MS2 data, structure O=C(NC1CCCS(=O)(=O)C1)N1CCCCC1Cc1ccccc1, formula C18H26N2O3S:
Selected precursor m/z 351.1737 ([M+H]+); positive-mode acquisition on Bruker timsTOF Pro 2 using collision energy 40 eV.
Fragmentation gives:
84.0818; 4 C5H10N+ | 91.0550; 18 C7H7+ | 98.0603; 2 C5H8NO+ | 117.0706; 10 C9H9+ | 131.0861; 4 C10H11+ | 156.0818; 7 C11H10N+ | 174.1285; 3 C12H16N+ | 184.1130; 17 C13H14N+ | 200.1084; 2 C13H14NO+ | 202.1236; 100 C13H16NO+
Ion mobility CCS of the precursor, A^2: 178.9
